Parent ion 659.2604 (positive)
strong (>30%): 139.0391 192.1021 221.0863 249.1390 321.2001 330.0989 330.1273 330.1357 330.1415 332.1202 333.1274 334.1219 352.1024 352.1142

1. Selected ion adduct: [2M+H]+
2. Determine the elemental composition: C18H19NO5
3. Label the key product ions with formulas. 330.1357 C18H20NO5+, 192.1021 C11H14NO2+, 139.0391 C7H7O3+
4. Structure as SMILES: Cc1oc(CN(C)C(=O)Cc2ccc3c(c2)CCO3)cc1C(=O)O
5. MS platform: Bruker timsTOF Pro 2
6. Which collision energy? 20/40/60 eV combined
7. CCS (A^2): 236.7
